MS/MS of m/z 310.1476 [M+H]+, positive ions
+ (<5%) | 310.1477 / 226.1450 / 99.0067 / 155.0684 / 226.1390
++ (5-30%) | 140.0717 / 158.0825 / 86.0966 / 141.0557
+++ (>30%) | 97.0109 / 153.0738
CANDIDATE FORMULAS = C9H23N7OS2 (-0.7 ppm), C16H23NO3S (+1.5 ppm), C10H24N5O2PS (+4.8 ppm), C13H22ClF2N3O (-5.2 ppm); 26 CHNOPSFCl formulas within 10 ppm
FORMULA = C16H23NO3S
FRAGMENTS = 158.0825 C7H12NO3+, 153.0738 C9H13S+, 140.0717 C7H10NO2+, 97.0109 C5H5S+, 86.0966 C5H12N+
SMILES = CC(C)CC(NC(=O)C1CCC(C(=O)O)C1)c1cccs1
NAME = rac-(1R,3S)-3-{[3-methyl-1-(thiophen-2-yl)butyl]carbamoyl}cyclopentane-1-carboxylic acid
INSTRUMENT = Bruker timsTOF Pro 2
COLLISION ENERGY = 20 eV
CCS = 176.3
